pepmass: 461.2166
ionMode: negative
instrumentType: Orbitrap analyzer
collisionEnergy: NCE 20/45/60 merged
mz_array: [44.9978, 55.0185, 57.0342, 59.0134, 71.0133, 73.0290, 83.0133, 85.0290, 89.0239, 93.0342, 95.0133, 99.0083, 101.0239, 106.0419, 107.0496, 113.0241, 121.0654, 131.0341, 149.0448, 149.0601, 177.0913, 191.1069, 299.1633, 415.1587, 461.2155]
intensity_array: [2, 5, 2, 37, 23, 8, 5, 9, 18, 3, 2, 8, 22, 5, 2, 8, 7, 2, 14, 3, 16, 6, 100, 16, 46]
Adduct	[M-H]-
Formula	C25H34O8
Class	Phenylpropanoids and polyketides > Diarylheptanoids > Linear diarylheptanoids
Np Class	Shikimates and Phenylpropanoids > Diarylheptanoids
Smiles	OCC1OC(OC(CCCCc2ccc(O)cc2)CCc2ccc(O)cc2)C(O)C(O)C1O
Name	(2r,3r,4s,5s,6r)-2-[1,7-bis(4-hydroxyphenyl)heptan-3-yloxy]-6-(hydroxymethyl)oxane-3,4,5-triol
